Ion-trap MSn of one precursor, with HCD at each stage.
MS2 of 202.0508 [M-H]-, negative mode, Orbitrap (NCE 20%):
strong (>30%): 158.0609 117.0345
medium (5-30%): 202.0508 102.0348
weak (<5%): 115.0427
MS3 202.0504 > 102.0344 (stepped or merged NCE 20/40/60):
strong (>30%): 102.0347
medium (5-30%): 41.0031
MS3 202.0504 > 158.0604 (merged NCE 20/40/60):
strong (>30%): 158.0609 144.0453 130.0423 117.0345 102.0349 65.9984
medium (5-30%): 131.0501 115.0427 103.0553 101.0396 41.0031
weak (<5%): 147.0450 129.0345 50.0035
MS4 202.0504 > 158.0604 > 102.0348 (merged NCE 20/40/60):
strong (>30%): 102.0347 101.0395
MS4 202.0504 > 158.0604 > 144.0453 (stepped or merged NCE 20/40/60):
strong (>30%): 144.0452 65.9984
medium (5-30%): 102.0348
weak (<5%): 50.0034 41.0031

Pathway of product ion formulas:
C11H8NO3- -(CO2)-> C10H8NO- -(C3H4O)-> C7H4N-
C11H8NO3- -(CO2)-> C10H8NO- -(CH2)-> C9H6NO-
Question: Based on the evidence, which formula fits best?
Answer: C11H9NO3
Question: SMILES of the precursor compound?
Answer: n1oc(-c2ccccc2)c(C(=O)O)c1C
